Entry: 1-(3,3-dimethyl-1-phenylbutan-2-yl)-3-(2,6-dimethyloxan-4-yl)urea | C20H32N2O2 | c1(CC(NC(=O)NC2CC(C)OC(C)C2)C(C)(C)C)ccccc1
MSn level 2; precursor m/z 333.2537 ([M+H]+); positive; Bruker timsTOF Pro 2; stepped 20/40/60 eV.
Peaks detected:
abundant [30-100%]: [69.0698, 130.1231]
less abundant [5-30%]: [91.0544, 105.0700, 113.0964, 221.1654, 333.2537]
low abundance [0-5%]: [95.0855]
